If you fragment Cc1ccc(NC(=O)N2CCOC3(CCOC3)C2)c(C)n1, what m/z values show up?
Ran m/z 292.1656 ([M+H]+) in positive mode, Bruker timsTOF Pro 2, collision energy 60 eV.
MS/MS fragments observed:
{77.0392, 3.1}
{78.0345, 4.0}
{79.0550, 2.7}
{80.0500, 9.6}
{92.0501, 2.9}
{93.0580, 4.8}
{94.0655, 8.8}
{105.0452, 6.0}
{106.0525, 3.4}
{106.0658, 4.8}
{121.0764, 48.2}
{133.0401, 2.8}
{134.0475, 2.0}
{148.0637, 5.3}
{149.0713, 100.0}
Ion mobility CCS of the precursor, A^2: 169.5
